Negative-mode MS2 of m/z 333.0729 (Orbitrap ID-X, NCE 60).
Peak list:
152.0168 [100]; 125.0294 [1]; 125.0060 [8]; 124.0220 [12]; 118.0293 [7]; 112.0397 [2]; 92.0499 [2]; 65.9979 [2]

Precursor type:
[M-H]-
exact_mass_neutral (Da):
334.0810
Formula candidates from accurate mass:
C16H18N2O2S2 (-2.4 ppm), C10H17F3N2O5S (-2.5 ppm), C16H15F5S (-3.8 ppm), C13H20Cl2N4S (+4.8 ppm); 49 CHNOPSFCl formulas within 5 ppm
Provide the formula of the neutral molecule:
C16H18N2O2S2
Peak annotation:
152.0168 C7H6NOS-; 125.0060 C6H5OS-; 124.0220 C6H6NS-
What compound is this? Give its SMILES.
c1ccccc1NC(=S)Nc1sc(C)c(C)c1C(=O)OCC
